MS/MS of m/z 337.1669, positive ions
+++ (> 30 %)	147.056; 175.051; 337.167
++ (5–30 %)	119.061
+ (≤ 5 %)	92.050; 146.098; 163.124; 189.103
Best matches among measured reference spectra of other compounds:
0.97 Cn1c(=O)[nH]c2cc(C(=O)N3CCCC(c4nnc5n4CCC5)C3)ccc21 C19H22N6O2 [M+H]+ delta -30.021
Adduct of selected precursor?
[M+H]+
State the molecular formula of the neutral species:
C19H20N4O2
Identify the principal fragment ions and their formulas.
175.051 C9H7N2O2+; 147.056 C8H7N2O+; 119.061 C7H7N2+
Resolved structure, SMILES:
Cc1cccc(C2CCCN2C(=O)c2ccc3c(c2)[nH]c(=O)n3C)n1
Which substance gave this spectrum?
1-methyl-5-[2-(6-methylpyridin-2-yl)pyrrolidine-1-carbonyl]-2,3-dihydro-1H-1,3-benzodiazol-2-one
Which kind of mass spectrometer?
Bruker timsTOF Pro 2
Which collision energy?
20/40/60 eV combined
CCS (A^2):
185.1
